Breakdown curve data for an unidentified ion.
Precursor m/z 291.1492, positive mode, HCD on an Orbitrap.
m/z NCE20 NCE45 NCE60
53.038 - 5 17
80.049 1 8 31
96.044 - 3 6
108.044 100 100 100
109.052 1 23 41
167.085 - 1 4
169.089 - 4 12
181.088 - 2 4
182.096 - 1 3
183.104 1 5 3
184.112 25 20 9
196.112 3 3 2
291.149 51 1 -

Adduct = [M+H]+
Fragments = 184.112 C13H14N+, 169.089 C12H11N+, 109.052 C6H7NO+, 108.044 C6H6NO+, 80.049 C5H6N+
Formula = C19H18N2O
Smiles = Cc1ccc(-c2ccccc2)cc1NCc1ccc(=O)[nH]c1
